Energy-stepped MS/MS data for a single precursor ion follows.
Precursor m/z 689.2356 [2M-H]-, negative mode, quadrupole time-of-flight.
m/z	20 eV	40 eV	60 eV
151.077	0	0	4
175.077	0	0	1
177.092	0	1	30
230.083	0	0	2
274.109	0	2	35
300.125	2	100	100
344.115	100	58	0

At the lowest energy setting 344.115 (C18H18NO6-) is the base peak; at the highest, 300.125 (C17H18NO4-) is.
FORMULA	C18H19NO6
SMILES	CC(C)(C(=O)NCc1ccc(C(=O)O)o1)c1ccc2c(c1)OCCO2
NAME	5-{[2-(2,3-dihydro-1,4-benzodioxin-6-yl)-2-methylpropanamido]methyl}furan-2-carboxylic acid
